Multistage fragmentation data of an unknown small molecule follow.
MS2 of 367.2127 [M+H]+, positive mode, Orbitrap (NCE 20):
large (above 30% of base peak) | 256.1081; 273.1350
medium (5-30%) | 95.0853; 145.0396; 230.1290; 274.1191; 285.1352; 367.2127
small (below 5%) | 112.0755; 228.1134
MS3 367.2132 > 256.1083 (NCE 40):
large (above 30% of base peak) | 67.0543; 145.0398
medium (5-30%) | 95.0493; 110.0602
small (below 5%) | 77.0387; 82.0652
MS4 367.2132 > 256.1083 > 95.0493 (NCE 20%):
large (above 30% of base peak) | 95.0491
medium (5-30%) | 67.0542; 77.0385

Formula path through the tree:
C21H27N4O2+ -(C7H13N)-> C14H14N3O2+ -(C8H7N3O)-> C6H7O+
Which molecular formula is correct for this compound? C21H26N4O2. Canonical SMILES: O=C(NCCC1=CCCC1)N1CCC(c2nc(-c3ccccc3)no2)CC1.
